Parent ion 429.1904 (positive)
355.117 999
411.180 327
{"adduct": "[M+H]+", "neutral_mass": "428.1835", "candidate_formulas": "C24H28O7 (-0.9 ppm), C25H29FO3S (+2.3 ppm), C13H30ClN8O4P (+3.5 ppm); 77 CHNOPSFCl formulas within 5 ppm", "formula": "C24H28O7", "precursor_ion": "C24H29O7+", "fragments": "411.180 C24H27O6+; 355.117 C20H19O6+", "neutral_losses": "H2O (water) to 411.180", "np_class": "Shikimates and Phenylpropanoids > Xanthones", "smiles": "COc1c(O)cc2oc3cc(O)c(CCC(C)(C)O)c(O)c3c(=O)c2c1CC=C(C)C", "name": "Cratoxylone", "reported_from": "Garcinia dulcis, Garcinia cowa", "instrument": "Orbitrap ID-X", "collision_energy": "NCE 20"}
